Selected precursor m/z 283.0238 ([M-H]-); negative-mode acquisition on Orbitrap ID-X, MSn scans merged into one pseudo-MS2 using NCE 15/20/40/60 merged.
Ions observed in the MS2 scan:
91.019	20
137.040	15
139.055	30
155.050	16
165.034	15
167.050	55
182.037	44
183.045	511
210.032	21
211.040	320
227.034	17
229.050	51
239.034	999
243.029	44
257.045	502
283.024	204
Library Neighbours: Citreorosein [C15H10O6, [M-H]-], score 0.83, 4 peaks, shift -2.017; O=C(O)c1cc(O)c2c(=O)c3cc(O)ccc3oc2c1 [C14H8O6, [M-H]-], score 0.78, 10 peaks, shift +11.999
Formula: C15H8O6
Fragments: 239.034 C14H7O4-, 211.040 C13H7O3-, 183.045 C12H7O2-, 182.037 C12H6O2-, 167.050 C12H7O-
Np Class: Polyketides / Polycyclic aromatic polyketides / Anthraquinones and anthrones
Name: Rhein
Smiles: O=C(O)c1cc(O)c2c(c1)C(=O)c1cccc(O)c1C2=O
